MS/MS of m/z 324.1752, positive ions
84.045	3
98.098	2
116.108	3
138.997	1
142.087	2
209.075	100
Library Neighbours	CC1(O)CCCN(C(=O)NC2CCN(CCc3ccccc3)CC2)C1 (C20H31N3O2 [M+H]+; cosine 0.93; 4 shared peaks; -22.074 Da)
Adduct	[M+H]+
Formula	C16H25N3O2S
Fragments	209.075 C10H13N2OS+; 116.108 C6H14NO+
Rdbe	6
Name	(2R,6S)-N-{4H,5H,6H,7H,8H,9H-cycloocta[d][1,3]thiazol-2-yl}-2,6-dimethylmorpholine-4-carboxamide
Smiles	CC1CN(C(=O)Nc2nc3c(s2)CCCCCC3)CC(C)O1
Instrument	Bruker timsTOF Pro 2
Collision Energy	40 eV
